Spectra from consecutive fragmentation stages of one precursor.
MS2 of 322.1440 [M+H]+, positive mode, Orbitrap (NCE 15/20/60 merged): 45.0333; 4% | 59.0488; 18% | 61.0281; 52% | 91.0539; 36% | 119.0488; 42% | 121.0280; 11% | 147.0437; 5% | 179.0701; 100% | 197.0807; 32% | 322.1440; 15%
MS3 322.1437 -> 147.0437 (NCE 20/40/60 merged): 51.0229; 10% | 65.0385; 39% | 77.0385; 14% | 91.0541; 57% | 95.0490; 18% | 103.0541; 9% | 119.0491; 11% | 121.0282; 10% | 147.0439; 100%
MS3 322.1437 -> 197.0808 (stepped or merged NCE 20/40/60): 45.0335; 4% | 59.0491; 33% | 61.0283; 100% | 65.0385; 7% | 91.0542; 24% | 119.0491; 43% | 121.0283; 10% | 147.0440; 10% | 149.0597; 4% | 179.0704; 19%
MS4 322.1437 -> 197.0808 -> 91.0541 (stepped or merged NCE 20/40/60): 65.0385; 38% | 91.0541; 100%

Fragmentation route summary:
C20H20NO3+ -(C11H13NO)-> C9H7O2+
1. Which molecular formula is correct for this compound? C20H19NO3
2. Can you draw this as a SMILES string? COCCOc1ccccc1C(=O)Nc1cccc2ccccc12
3. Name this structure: 2-(2-methoxyethoxy)-N-(1-naphthyl)benzamide
